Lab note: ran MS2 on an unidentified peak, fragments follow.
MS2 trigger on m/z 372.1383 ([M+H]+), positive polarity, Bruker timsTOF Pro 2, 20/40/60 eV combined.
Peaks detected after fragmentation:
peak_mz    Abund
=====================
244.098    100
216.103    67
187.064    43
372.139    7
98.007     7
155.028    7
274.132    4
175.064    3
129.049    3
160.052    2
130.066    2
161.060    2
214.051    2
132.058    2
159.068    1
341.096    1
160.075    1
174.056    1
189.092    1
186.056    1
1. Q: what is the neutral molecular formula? C19H21N3O3S
2. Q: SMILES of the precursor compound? CCOc1cc2c(c3[nH]c(C(=O)N(C)Cc4cscn4)cc13)OC(C)C2
3. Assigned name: 5-ethoxy-N,2-dimethyl-N-[(1,3-thiazol-4-yl)methyl]-2H,3H,8H-furo[3,2-g]indole-7-carboxamide
